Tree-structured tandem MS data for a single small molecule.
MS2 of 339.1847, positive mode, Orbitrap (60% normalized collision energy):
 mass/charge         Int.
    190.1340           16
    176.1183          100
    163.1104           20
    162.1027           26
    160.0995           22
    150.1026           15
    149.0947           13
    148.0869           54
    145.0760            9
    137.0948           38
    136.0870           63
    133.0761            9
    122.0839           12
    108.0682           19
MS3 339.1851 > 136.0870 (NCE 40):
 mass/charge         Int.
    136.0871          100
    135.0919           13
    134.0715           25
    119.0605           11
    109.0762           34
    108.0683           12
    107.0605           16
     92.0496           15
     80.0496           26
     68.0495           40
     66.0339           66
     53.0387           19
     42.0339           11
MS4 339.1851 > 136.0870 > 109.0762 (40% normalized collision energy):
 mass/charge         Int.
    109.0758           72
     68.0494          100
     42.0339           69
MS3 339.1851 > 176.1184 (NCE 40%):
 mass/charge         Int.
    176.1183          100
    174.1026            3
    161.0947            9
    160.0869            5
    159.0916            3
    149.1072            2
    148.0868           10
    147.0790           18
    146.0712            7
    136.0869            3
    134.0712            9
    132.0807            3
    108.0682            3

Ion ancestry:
C16H27N4O2S+ -(C9H17NO2S)-> C7H10N3+ -(CHN)-> C6H9N2+
C16H27N4O2S+ -(C6H13NO2S)-> C10H14N3+
ADDUCT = [M+H]+
FORMULA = C16H26N4O2S
SMILES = Cc1ncnc(N2CCC(S(=O)(=O)N3CCCCC3)CC2)c1C
